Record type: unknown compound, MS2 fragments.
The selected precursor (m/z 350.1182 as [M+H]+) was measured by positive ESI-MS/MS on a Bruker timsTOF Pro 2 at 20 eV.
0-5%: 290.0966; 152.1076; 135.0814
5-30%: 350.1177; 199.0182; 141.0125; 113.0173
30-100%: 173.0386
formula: C16H19N3O4S
smiles: c1sc(NC(=O)NCCc2ccc(OC)cc2)nc1CC(=O)OC
